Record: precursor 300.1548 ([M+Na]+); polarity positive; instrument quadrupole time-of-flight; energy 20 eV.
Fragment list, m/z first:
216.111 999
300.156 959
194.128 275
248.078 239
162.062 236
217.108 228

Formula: C12H19N7O
Smiles: Cc1cc(C(=O)NC(C)c2nnnn2C)nn1C(C)C
